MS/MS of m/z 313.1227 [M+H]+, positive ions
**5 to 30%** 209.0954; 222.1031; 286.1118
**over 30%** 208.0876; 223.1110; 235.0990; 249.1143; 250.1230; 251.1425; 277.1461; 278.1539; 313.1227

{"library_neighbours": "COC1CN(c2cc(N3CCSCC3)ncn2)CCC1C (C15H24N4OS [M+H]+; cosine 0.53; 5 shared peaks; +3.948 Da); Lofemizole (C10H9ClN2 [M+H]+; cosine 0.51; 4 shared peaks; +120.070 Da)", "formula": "C17H17ClN4", "fragments": "278.1539 C17H18N4+; 277.1461 C17H17N4+; 250.1230 C15H14N4+; 249.1143 C15H13N4+; 209.0954 C13H11N3+; 208.0876 C13H10N3+", "groups": "benzene ring; pyrrolidine; pyrazole; pyrimidine; aryl chloride", "name": "3-(2-Chlorophenyl)-5-methyl-7-(pyrrolidin-1-yl)pyrazolo)1,5-a(pyrimidine", "smiles": "Cc1cc(N2CCCC2)n2ncc(-c3ccccc3Cl)c2n1", "instrument": "Orbitrap ID-X", "collision_energy": "60% (normalized)"}
